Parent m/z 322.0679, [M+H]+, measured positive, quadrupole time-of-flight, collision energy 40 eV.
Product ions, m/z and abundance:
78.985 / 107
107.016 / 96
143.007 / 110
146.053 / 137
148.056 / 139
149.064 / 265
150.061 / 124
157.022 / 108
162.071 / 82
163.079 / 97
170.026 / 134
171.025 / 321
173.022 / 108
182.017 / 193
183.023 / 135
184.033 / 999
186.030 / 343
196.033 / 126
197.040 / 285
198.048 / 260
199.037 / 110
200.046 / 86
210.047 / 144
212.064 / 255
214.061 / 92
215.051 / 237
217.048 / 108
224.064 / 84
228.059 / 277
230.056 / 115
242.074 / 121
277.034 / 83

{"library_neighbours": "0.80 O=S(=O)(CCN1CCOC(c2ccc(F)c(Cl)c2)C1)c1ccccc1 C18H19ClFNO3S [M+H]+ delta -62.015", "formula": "C13H17ClFNO3S", "fragments": "228.059 C11H12ClFNO+; 212.064 C11H12ClFN+; 198.048 C10H10ClFN+; 184.033 C9H8ClFN+; 149.064 C6H13O2S+", "smiles": "CS(=O)(=O)CCN1CCOC(c2ccc(F)c(Cl)c2)C1"}
